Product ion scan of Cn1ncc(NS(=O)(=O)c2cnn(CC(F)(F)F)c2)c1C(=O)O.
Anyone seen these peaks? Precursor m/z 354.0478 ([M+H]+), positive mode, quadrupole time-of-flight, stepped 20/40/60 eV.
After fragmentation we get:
+++ over 30%: m/z 96.056 [C4H6N3+] / 151.048 [C5H6F3N2+] / 310.059 [C9H11F3N5O2S+] / 354.048 [C10H11F3N5O4S+]
++ 5 to 30%: m/z 97.064 / 98.072 [C4H8N3+] / 137.082 / 196.999
